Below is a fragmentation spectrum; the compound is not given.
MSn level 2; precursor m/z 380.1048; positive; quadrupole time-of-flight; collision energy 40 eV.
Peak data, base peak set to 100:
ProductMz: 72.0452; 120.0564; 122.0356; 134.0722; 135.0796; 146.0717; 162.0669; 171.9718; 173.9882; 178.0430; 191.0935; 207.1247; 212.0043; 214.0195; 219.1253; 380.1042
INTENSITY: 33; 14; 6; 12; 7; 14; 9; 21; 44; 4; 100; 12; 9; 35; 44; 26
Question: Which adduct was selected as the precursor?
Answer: [M+H]+
Question: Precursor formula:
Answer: C17H20Cl2N5O+
Question: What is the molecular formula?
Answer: C17H19Cl2N5O
Question: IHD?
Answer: 10
Question: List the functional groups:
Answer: amide; aniline nitrogen; benzene ring; pyrrolidine; aryl chloride
Question: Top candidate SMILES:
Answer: CN(C)C(=O)c1ccc(NC2CCN(c3ccc(Cl)cc3Cl)C2)nn1
